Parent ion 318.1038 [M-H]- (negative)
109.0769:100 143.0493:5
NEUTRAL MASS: 319.1103
CANDIDATE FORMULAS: C14H17N5O2S (+2.4 ppm), C13H22ClN3O2S (-3.3 ppm), C11H15F2N5O4 (+5.8 ppm), C16H18ClN3O2 (+7.3 ppm), C8H22ClN5O4S (+9.3 ppm); 54 CHNOPSFCl formulas within 10 ppm
FORMULA: C14H17N5O2S
FRAGMENTS: 109.0769 C6H9N2-
SMILES: Cc1nc2cc(NS(=O)(=O)c3cnn(C(C)C)c3)ccc2[nH]1
INSTRUMENT: Bruker timsTOF Pro 2
COLLISION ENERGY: 60 eV
CCS: 177.4
